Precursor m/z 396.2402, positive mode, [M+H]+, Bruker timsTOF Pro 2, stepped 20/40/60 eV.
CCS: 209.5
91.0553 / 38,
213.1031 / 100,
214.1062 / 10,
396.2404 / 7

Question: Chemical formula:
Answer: C22H29N5O2
Question: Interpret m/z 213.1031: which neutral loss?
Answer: C9H17N3O
Question: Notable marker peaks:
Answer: 91.0553 = benzyl/tropylium
Question: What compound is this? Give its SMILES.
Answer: Cc1nn(Cc2ccccc2)c(C)c1C(=O)N1CCN(CC(=O)NC2CC2)CC1
